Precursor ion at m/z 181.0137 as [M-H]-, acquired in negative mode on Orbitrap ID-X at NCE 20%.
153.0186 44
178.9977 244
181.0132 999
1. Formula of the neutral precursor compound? C8H6O5
2. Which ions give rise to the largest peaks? 153.0186 C7H5O4-
3. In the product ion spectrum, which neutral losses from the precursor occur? CO (carbon monoxide) to 153.0186
4. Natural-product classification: Polyketides > Phloroglucinols > Acyl phloroglucinols
5. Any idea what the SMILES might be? O=Cc1c(O)cc(O)c(C=O)c1O
6. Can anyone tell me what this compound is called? 2,4,6-Trihydroxyisophthalaldehyde
7. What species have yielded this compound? Eucalyptus globulus, Bruguiera sexangula and others
